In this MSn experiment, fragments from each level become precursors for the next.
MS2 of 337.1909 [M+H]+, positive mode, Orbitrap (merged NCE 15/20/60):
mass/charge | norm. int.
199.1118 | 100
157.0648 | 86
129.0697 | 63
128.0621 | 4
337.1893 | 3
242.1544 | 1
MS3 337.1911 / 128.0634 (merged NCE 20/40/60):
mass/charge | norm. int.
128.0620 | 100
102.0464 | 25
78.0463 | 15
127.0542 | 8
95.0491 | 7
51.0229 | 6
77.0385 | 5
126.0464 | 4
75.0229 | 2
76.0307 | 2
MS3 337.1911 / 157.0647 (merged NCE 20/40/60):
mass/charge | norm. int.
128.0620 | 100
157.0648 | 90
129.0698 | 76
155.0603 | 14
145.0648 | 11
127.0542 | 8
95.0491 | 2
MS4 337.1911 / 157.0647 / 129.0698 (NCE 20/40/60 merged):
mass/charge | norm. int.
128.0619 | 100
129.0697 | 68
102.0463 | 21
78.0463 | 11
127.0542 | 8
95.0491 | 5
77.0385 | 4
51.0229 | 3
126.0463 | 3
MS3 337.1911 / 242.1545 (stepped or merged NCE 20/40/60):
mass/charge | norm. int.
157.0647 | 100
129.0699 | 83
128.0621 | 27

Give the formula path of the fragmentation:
C21H25N2O2+, minus C10H16N2O gives C11H9O+, minus CO gives C10H9+
C21H25N2O2+, minus C5H5NO gives C16H20NO+
Q: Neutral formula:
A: C21H24N2O2
Q: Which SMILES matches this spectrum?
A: CC(C)Oc1ccc2ccccc2c1CNCCOc1ccccn1
